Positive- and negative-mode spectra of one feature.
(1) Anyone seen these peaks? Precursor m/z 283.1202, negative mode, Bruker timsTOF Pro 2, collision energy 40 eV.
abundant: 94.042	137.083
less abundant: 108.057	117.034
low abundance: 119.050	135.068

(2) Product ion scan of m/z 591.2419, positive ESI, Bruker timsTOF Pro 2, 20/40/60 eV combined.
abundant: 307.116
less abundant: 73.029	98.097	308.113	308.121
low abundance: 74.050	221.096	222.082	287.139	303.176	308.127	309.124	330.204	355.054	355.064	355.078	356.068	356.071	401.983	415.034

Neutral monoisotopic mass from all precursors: 284.1275 from 283.1202 as [M-H]-; 284.1263 from 591.2419 as [2M+Na]+.
Q: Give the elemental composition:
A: C15H16N4O2
Q: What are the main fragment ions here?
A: from the [2M+Na]+ precursor, 307.116 C15H16N4NaO2+, 98.097 C6H12N+, 73.029 C3H5O2+
Q: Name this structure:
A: 3-[1-(2,3-dihydro-1-benzofuran-2-carbonyl)pyrrolidin-3-yl]-4H-1,2,4-triazole
Q: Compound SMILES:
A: O=C(C1Cc2ccccc2O1)N1CCC(c2nnc[nH]2)C1
